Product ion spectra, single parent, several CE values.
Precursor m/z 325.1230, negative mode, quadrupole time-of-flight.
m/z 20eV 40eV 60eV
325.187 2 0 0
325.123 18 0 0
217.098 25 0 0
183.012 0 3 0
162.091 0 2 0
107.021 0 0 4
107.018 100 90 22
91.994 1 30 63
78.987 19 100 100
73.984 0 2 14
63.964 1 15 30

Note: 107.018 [C3H7O2S-] is the top peak at low CE, replaced by 78.987 [CH3O2S-] once the energy is high.
1. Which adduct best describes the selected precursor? [M-H]-
2. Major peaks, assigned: 217.098 C12H13N2O2-, 107.018 C3H7O2S-, 91.994 C2H4O2S-, 78.987 CH3O2S-, 73.984 C2H2OS-, 63.964 O2S-
3. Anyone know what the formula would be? C15H22N2O4S
4. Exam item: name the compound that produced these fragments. N-{[2-(cyclopentyloxy)pyridin-4-yl]methyl}-2-methanesulfonylpropanamide
5. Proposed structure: CC(C(=O)NCc1ccnc(OC2CCCC2)c1)S(C)(=O)=O
